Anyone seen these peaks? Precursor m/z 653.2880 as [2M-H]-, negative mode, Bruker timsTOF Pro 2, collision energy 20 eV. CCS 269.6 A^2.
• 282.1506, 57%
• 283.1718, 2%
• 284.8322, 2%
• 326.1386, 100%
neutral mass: 327.1471
formula: C19H21NO4
smiles: c1ccccc1C1(C(=O)O)CCN(C(=O)c2cc(C)oc2C)CC1
